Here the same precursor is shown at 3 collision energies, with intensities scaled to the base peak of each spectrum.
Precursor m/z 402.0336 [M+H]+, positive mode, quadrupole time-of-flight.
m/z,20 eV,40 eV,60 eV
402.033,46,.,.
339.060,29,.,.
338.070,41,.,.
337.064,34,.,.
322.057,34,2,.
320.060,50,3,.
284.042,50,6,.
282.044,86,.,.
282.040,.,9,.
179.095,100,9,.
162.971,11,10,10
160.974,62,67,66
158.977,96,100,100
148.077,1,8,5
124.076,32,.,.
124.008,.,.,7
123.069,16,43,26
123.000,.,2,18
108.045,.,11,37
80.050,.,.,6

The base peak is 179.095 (C10H13NO2+) when the collision energy is low and 158.977 (C7H5Cl2+) when it is high.
Fragments: 179.095 C10H13NO2+; 158.977 C7H5Cl2+; 124.076 C7H10NO+; 123.069 C7H9NO+; 123.000 C7H4Cl+; 108.045 C6H6NO+
Formula: C17H17Cl2NO4S
Smiles: COc1ccccc1NC(=O)C(C)S(=O)(=O)Cc1ccc(Cl)c(Cl)c1
